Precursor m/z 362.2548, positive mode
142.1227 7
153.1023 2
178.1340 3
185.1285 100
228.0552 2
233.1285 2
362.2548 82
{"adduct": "[M+H]+", "formula": "C19H31N5O2", "fragments": "185.1285 C9H17N2O2+; 178.1340 C10H16N3+; 142.1227 C8H16NO+", "smiles": "COCCN1CCC(NC(=O)N2CCc3cnc(C(C)C)nc3C2)CC1", "instrument": "Orbitrap ID-X", "collision_energy": "20% (normalized)"}
